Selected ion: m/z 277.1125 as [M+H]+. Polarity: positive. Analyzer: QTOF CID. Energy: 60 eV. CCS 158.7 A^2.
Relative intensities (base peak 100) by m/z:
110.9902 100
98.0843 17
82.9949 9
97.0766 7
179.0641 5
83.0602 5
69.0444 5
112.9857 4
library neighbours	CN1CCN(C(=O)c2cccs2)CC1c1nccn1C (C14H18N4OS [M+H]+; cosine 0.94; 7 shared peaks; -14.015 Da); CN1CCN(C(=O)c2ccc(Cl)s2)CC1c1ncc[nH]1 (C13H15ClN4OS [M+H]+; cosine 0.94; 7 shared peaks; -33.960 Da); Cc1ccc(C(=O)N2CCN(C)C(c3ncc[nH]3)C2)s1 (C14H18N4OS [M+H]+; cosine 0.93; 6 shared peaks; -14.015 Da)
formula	C13H16N4OS
fragments	179.0641 C9H11N2S+, 110.9902 C5H3OS+, 98.0843 C5H10N2+, 97.0766 C5H9N2+, 83.0602 C4H7N2+, 82.9949 C4H3S+, 69.0444 C3H5N2+
smiles	CN1CCN(C(=O)c2cccs2)CC1c1ncc[nH]1
